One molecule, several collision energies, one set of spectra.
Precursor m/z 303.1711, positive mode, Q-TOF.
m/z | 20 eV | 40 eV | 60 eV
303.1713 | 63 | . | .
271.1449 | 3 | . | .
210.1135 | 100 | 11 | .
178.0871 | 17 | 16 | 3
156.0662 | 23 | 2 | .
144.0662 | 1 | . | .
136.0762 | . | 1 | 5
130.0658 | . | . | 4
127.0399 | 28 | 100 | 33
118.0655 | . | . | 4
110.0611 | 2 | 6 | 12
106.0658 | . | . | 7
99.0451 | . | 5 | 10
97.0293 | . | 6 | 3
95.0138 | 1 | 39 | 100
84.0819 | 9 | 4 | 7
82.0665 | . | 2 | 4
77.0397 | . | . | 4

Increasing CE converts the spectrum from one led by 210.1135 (C11H16NO3+) to one led by 95.0138 (C5H3O2+).
1. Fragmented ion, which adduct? [M+H]+
2. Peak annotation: 210.1135 C11H16NO3+, 178.0871 C10H12NO2+, 156.0662 C7H10NO3+, 127.0399 C6H7O3+, 110.0611 C6H8NO+, 95.0138 C5H3O2+
3. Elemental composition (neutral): C17H22N2O3
4. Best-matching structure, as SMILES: COC(=O)C1(C(=O)N2CCCC(Nc3ccccc3)C2)CC1
